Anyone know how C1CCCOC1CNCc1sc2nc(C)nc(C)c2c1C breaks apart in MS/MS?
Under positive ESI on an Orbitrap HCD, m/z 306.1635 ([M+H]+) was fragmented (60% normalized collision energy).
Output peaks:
mz,intensity
44.9794,2
65.0385,4
79.0541,3
91.0541,7
106.0651,3
109.0106,5
116.0493,3
117.0573,8
123.0262,6
128.1066,14
149.0167,2
149.0294,3
150.0371,49
157.0759,4
158.0838,4
164.0528,16
179.0638,5
191.0637,100
